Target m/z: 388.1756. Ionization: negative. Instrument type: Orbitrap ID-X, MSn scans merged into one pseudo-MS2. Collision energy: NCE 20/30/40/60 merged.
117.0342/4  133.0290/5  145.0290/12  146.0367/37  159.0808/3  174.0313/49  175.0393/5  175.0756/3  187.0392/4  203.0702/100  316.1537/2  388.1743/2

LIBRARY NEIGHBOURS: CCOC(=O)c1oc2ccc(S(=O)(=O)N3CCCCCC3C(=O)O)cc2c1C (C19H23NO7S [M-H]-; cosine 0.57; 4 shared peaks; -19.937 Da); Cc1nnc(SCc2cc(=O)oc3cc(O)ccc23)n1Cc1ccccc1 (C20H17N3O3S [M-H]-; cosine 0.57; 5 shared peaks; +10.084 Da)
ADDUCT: [M-H]-
NEUTRAL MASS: 389.1838
FORMULA: C21H27NO6
FRAGMENTS: 203.0702 C12H11O3-, 174.0313 C10H6O3-, 146.0367 C9H6O2-, 145.0290 C9H5O2-, 133.0290 C8H5O2-
GROUPS: carboxylic acid; amide; benzene ring
SMILES: CCCc1cc(=O)oc2cc(OC(C)C(=O)NC(CC(C)C)C(=O)O)ccc12
